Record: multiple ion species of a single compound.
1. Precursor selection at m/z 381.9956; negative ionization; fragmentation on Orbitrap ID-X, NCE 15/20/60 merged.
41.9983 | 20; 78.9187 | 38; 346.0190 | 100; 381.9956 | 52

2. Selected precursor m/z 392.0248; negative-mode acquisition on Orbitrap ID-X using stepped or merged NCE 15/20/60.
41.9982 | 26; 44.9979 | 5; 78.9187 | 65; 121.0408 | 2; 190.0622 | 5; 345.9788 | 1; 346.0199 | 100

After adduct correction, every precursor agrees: 347.0262 from 381.9956 as [M+Cl]-, 347.0266 from 392.0248 as [M+HCOO]-.
{"formula": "C15H14BrN3O2", "fragments": "from the [M+HCOO]- precursor, 346.0199 C15H13BrN3O2-, 190.0622 C9H8N3O2-, 78.9187 Br-, 41.9982 CNO-", "smiles": "O=C(NCCNC(=O)c1ccccc1Br)c1ccncc1", "name": "N-{2-[(2-bromobenzoyl)amino]ethyl}isonicotinamide"}
